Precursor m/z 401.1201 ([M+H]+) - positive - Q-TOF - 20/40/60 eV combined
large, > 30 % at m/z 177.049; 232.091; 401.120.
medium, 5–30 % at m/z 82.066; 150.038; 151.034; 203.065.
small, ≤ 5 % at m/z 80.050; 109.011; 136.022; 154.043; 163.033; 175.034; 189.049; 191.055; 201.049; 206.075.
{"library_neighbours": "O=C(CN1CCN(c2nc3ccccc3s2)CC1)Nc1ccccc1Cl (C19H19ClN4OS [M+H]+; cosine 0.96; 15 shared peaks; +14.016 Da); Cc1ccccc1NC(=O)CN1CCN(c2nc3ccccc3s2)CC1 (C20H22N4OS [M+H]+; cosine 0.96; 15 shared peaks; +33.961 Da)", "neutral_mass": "400.1125", "formula": "C20H21ClN4OS", "smiles": "Cc1cccc(Cl)c1NC(=O)CN1CCN(c2nc3ccccc3s2)CC1", "name": "2-[4-(1,3-benzothiazol-2-yl)piperazin-1-yl]-N-(2-chloro-6-methylphenyl)acetamide"}
